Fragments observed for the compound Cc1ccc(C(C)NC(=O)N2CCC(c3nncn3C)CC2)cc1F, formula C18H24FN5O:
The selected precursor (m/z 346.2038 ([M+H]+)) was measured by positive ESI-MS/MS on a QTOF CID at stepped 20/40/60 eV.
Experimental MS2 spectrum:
Intense, over 30%: 210.1354 193.1091. Moderate, 5 to 30%: 150.1028 137.0768 123.0793 122.0716 117.0701 115.0545. Faint, up to 5%: 346.2040 167.1294 134.0716 108.0578 91.0547.
CCS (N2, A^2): 176.0
